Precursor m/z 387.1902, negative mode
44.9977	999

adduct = [M+HCOO]-
neutral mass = 342.1919
candidate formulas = C18H25F3N2O (+0.3 ppm), C12H27FN4O6 (+1.6 ppm), C21H24F2N2 (+3.6 ppm), C15H27ClN6O (-4.4 ppm), C11H22F4N8 (+4.8 ppm); 19 CHNOPSFCl formulas within 5 ppm
formula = C18H25F3N2O
smiles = N(CC1CCN(CC(F)(F)F)CC1)C(=O)C(CC)c1ccccc1
instrument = Orbitrap ID-X
collision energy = 15% (normalized)
